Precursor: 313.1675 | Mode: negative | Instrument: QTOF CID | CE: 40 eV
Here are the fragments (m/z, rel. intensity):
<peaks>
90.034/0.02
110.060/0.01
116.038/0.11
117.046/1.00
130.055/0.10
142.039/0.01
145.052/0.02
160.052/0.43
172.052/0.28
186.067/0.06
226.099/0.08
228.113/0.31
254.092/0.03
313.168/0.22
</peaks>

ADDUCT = [M-H]-
NEUTRAL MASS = 314.1743
CANDIDATE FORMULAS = C17H22N4O2 (+1.6 ppm), C14H26ClF3N2 (+3.5 ppm), C16H26O6 (+5.8 ppm), C10H27FN6S2 (+8.0 ppm); 28 CHNOPSFCl formulas within 10 ppm
FORMULA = C17H22N4O2
FRAGMENTS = 228.113 C13H14N3O-; 226.099 C13H12N3O-; 186.067 C10H8N3O-; 172.052 C9H6N3O-; 160.052 C8H6N3O-; 117.046 C7H5N2-; 116.038 C7H4N2-
GROUPS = amide; benzene ring; piperidine; pyrazole
SMILES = CCCNC(=O)C1CCN(C(=O)c2cccc3[nH]ncc23)CC1
